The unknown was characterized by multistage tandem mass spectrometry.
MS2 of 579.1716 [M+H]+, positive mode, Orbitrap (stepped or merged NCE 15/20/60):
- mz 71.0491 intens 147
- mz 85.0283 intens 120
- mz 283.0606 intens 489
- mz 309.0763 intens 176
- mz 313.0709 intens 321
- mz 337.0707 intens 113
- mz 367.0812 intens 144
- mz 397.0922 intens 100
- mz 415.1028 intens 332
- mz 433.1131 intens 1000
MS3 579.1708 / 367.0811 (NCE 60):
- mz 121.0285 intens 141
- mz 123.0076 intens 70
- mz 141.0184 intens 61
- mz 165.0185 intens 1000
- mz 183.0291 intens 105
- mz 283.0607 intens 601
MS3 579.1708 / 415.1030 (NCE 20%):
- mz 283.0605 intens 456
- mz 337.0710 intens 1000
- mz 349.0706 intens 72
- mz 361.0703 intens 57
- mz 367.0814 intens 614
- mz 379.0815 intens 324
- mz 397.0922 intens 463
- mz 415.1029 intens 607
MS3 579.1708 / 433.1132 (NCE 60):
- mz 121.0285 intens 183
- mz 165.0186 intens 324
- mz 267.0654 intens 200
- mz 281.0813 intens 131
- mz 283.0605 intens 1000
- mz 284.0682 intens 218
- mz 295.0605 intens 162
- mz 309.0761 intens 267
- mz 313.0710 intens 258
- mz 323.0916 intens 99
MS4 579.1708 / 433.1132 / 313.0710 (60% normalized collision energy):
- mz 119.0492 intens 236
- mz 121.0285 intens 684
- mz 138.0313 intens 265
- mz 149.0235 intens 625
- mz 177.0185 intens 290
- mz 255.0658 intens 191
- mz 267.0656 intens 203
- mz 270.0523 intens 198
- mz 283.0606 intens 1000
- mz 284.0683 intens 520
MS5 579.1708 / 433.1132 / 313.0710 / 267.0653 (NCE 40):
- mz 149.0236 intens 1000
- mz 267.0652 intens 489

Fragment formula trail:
C27H31O14+, minus C7H16O7 gives C20H15O7+
C27H31O14+, minus C6H12O5 gives C21H19O9+
C27H31O14+, minus C6H10O4 gives C21H21O10+, minus C4H8O4 gives C17H13O6+, minus CH2O2 gives C16H11O4+
1. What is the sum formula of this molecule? C27H30O14
2. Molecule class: Phenylpropanoids and polyketides > Flavonoids > Flavonoid glycosides
3. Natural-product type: Shikimates and Phenylpropanoids > Flavonoids
4. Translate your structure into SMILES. CC1OC(OC2C(c3c(O)cc4oc(-c5ccc(O)cc5)cc(=O)c4c3O)OC(CO)C(O)C2O)C(O)C(O)C1O
5. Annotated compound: isovitexin 2''-O-rhamnoside
6. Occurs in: Tripterospermum japonicum, Tripterospermum chinense, Crataegus pinnatifida, Crataegus monogyna
